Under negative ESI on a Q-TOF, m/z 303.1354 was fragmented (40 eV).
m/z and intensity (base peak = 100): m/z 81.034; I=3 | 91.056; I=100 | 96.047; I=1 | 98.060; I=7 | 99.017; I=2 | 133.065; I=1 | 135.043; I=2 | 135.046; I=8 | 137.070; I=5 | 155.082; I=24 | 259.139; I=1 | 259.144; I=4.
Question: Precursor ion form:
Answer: [M-H]-
Question: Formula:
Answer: C16H20N2O4
Question: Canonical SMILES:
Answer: O=C(CN1CCCCC1=O)NCCc1ccc(C(=O)O)cc1
